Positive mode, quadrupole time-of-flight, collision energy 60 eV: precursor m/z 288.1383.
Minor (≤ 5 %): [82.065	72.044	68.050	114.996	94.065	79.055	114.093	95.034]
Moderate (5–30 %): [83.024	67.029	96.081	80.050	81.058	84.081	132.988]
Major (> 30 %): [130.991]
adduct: [M+H]+
formula: C12H21N3O3S
smiles: CC1CN(S(=O)(=O)c2cnn(C(C)C)c2)CC1CO
